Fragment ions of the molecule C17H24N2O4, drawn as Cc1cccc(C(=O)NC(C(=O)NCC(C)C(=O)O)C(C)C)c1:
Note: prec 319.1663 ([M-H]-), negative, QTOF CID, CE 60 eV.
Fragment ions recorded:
73.030 <26>[C3H5O2-]  91.055 <47>[C7H7-]  98.013 <33>  102.057 <43>[C4H8NO2-]  129.057 <50>[C6H9O3-]
130.066 <100>[C9H8N-]  145.054 <13>[C9H7NO-]  172.064 <54>[C10H8N2O-]
CCS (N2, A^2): 178.4
